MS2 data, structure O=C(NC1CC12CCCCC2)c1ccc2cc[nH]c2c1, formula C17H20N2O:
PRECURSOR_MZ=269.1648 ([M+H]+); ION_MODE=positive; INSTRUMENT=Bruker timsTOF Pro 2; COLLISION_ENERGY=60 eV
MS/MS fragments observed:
**above 30% of base peak** 116.0499
**5-30%** 144.0451 118.0654 91.0549 89.0388
**below 5%** 79.0542 67.0546
CCS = 165.4
